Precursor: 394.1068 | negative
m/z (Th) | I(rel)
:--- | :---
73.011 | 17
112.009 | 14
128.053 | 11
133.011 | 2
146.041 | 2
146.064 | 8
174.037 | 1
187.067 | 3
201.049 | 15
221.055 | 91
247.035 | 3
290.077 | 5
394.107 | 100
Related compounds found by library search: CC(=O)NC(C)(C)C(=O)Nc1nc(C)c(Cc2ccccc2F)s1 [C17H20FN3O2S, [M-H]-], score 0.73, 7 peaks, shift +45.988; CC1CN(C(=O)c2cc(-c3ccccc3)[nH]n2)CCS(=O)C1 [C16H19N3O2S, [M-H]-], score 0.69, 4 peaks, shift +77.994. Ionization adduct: [M-H]-. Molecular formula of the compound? C18H22FN3O2S2. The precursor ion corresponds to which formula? C18H21FN3O2S2-. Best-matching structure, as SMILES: Cc1nc(NC(=O)N2CCS(=O)CC(C)C2)sc1Cc1ccccc1F. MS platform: Bruker timsTOF Pro 2. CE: stepped 20/40/60 eV. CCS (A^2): 211.4.
